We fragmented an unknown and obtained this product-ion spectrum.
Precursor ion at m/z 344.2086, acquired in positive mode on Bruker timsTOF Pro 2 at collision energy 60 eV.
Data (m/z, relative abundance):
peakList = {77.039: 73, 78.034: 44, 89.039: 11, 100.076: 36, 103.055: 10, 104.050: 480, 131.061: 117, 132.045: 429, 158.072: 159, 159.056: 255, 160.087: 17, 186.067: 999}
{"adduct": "[M+H]+", "neutral_mass": "343.2008", "precursor_ion": "C18H26N5O2+", "fragments": "186.067 C10H8N3O+, 158.072 C9H8N3+, 132.045 C8H6NO+, 131.061 C8H7N2+, 104.050 C7H6N+", "diagnostic_ions": "100.076 = methylene-morpholinium, 77.039 = phenyl", "formula": "C18H25N5O2", "rdbe": "9", "groups": "amide; tertiary amine; benzene ring; morpholine", "smiles": "Cc1cc(-n2cncn2)ccc1C(=O)NC(C)CCN1CCOCC1"}
